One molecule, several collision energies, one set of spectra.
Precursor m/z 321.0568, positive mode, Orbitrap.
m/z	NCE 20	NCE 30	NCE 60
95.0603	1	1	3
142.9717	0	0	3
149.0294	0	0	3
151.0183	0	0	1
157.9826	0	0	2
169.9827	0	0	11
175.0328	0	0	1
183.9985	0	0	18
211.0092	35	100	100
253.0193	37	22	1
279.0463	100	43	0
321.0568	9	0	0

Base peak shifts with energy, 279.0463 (C12H12ClN4S+) first, then 211.0092 (C9H8ClN2S+) at the top of the ramp.
Adduct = [M+H]+
Fragments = 279.0463 C12H12ClN4S+, 253.0193 C11H10ClN2OS+, 211.0092 C9H8ClN2S+, 169.9827 C7H5ClNS+
Formula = C14H13ClN4OS
Smiles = CC(=O)N(CCn1cccn1)c1nc2c(Cl)cccc2s1
